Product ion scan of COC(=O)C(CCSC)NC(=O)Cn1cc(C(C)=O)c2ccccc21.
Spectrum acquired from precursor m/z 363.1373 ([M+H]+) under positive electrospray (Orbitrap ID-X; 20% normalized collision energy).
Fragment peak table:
130.0653	30	C9H8N+
172.0760	43	C11H10NO+
176.0743	3	C7H14NO2S+
200.0708	35	C12H10NO2+
213.1026	52	C13H13N2O+
261.1058	90	C14H17N2OS+
273.1237	37	C15H17N2O3+
289.1012	9	C15H17N2O2S+
321.1271	100	C16H21N2O3S+
363.1378	5	C18H23N2O4S+
